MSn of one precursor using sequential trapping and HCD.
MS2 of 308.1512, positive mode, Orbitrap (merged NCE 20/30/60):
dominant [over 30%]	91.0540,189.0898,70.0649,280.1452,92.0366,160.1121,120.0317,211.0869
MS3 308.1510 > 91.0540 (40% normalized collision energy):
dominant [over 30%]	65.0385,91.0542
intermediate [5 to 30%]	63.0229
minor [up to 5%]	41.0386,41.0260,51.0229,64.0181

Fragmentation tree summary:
C17H18N5O+ -(C10H11N5O)-> C7H7+
How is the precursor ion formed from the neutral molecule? [M+H]+
Neutral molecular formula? C17H17N5O
SMILES: O=C(c1ccc2nnnn2c1)N1CCCC1Cc1ccccc1
